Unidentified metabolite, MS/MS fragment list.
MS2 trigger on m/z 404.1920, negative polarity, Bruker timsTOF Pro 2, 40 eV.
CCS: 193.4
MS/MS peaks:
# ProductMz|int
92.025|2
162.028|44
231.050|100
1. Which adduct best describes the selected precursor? [M+HCOO]-
2. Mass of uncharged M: 359.1933
3. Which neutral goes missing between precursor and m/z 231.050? C9H19NO2
4. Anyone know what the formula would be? C16H24F3N5O
5. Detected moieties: urea; pyrimidine; trifluoromethyl
6. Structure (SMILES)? CC1(C)CCCN(C(=O)NCCNc2nccc(C(F)(F)F)n2)CC1
